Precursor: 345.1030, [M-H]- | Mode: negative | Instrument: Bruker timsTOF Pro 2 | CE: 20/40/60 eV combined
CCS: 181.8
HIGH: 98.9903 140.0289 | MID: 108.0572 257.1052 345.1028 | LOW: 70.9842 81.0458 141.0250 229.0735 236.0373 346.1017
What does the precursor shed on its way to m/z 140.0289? C11H11NO3
Formula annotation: C16H18N4O3S
Degrees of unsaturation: 10
Elucidated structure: CC(Sc1nncn1C1CC1)C(=O)Nc1ccc2c(c1)OCCO2
